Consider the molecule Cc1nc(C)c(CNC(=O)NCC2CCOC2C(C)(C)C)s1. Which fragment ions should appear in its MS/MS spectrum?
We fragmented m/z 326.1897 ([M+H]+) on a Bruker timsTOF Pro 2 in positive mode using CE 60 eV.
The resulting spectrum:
73.0105 9
85.0106 29
114.0375 38 C5H8NS+
126.0375 75 C6H8NS+
127.0454 100 C6H9NS+
169.0436 94 C7H9N2OS+
171.0394 5
CCS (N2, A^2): 177.7
